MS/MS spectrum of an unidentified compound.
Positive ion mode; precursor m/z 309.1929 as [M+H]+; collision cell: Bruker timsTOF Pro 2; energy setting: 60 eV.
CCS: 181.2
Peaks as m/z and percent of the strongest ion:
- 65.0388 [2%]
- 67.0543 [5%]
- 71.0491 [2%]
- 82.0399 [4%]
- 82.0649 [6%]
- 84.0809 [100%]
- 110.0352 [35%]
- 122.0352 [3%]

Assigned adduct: [M+H]+. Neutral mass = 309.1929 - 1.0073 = 308.1856 Da.
Mass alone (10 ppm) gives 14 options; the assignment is C15H24N4O3, error +2.5 ppm, RDBE 6.
Going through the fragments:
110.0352 C4H4N3O+, loss of C11H21NO2
84.0809 C5H10N+, loss of C10H15N3O3; tetrahydropyridinium (piperidine type)
82.0649 C5H8N+, loss of C10H17N3O3
82.0399 C3H4N3+, loss of C12H21NO3
67.0543 C5H7+, loss of C10H18N4O3
Suggested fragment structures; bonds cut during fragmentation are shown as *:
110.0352 *C(=O)c1ncn(*)c1N
84.0809 *C1CCN(*)CC1
82.0649 *C1CCN(*)CC1
82.0399 *c1ncn(*)c1N
Answer: C15H24N4O3, CCCC(=O)N1CCC(n2cnc(C(=O)OCC)c2N)CC1
